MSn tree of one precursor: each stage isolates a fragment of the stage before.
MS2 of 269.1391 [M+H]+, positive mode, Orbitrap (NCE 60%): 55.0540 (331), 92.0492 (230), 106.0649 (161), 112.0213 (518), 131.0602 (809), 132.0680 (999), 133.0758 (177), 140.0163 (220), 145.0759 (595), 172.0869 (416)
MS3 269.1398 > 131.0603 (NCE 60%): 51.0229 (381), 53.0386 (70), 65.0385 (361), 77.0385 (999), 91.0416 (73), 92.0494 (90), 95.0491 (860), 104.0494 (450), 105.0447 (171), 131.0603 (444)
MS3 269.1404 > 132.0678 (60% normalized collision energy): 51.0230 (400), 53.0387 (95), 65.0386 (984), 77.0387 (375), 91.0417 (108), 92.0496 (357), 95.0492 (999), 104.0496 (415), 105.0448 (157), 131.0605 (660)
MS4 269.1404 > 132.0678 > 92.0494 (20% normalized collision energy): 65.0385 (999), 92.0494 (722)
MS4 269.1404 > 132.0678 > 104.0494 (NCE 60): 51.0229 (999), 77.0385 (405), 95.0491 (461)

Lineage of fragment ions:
C15H17N4O+ -(C7H10N2O)-> C8H7N2+
C15H17N4O+ -(C7H9N2O)-> C8H8N2+ -(C2H2N)-> C6H6N+
C15H17N4O+ -(C7H9N2O)-> C8H8N2+ -(CH2N)-> C7H6N+
Question: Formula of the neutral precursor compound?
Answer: C15H16N4O
Question: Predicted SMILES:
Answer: Cc1nc2ccccc2n1Cc1noc(C2(C)CC2)n1
